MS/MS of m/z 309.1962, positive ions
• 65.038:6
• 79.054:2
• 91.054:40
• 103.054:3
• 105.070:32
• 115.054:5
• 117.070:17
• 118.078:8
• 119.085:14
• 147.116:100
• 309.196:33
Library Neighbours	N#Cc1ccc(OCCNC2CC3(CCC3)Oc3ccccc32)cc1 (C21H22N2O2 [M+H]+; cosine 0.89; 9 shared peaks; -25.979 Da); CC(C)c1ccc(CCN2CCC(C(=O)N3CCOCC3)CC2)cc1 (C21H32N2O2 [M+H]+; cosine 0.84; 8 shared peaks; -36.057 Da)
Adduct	[M+H]+
Neutral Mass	308.1889
Formula	C20H24N2O
Precursor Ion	C20H25N2O+
Fragments	147.116 C11H15+; 119.085 C9H11+; 118.078 C9H10+; 117.070 C9H9+; 115.054 C9H7+; 105.070 C8H9+; 91.054 C7H7+
Smiles	CCC(C)c1ccc(Cn2c(C(C)O)nc3ccccc32)cc1
Instrument	Orbitrap ID-X, MSn scans merged into one pseudo-MS2
Collision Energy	merged NCE 20/30/40/60
